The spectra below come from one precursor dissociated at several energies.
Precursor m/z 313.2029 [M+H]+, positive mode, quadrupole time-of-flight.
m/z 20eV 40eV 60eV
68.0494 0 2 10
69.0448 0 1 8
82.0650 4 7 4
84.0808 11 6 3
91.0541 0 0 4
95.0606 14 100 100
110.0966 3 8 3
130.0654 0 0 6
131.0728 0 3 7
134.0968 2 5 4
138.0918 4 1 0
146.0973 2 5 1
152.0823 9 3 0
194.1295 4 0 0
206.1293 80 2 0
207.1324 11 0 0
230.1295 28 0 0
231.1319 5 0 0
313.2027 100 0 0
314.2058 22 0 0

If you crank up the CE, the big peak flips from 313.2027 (C18H25N4O+) to 95.0606 (C5H7N2+).
1. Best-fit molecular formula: C18H24N4O
2. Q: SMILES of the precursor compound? Cc1cccc(NC2CCN(C(=O)C(C)n3cccn3)CC2)c1
